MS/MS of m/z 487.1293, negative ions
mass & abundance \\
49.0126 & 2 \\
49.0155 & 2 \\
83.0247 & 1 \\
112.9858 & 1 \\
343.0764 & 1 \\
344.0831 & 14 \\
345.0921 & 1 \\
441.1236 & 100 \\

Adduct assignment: [M+HCOO]-
Empirical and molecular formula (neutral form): C21H22N4O5S
What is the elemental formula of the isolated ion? C22H23N4O7S-
Peak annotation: 441.1236 C21H21N4O5S-
Suggested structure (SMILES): Cc1nc(COc2ccc(C(=O)Nc3ccc(S(=O)(=O)N(C)C4CC4)cc3)cc2)no1
Which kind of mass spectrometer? Orbitrap ID-X
Which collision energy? 20% (normalized)
